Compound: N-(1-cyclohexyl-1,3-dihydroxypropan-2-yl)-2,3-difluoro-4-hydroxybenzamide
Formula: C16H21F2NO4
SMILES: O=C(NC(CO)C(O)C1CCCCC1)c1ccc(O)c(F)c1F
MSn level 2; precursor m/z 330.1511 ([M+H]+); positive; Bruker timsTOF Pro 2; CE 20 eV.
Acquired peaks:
#1 121.102,0.56
#2 138.128,0.43 "C9H16N+"
#3 157.010,0.64 "C7H3F2O2+"
#4 174.037,0.31 "C7H6F2NO2+"
#5 216.048,0.56 "C9H8F2NO3+"
#6 294.131,0.73 "C16H18F2NO2+"
#7 312.141,1.00 "C16H20F2NO3+"
#8 330.152,0.35 "C16H22F2NO4+"
